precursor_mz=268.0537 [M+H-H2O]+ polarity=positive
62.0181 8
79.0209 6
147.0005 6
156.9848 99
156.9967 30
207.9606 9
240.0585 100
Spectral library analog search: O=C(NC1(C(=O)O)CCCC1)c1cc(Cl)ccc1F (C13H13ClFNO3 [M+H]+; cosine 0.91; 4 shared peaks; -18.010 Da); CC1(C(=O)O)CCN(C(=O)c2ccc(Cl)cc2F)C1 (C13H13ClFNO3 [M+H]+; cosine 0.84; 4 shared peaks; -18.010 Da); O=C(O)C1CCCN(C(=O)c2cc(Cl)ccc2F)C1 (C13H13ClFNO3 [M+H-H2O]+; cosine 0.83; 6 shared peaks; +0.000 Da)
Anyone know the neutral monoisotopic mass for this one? 285.0568
So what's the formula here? C13H13ClFNO3
Can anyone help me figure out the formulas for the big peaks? 240.0585 C12H12ClFNO+; 156.9848 C7H3ClFO+
Rings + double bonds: 7
Top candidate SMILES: O=C(NC1(C(=O)O)CCCC1)c1cccc(F)c1Cl
Instrument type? Orbitrap ID-X
Energy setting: merged NCE 15/20/60
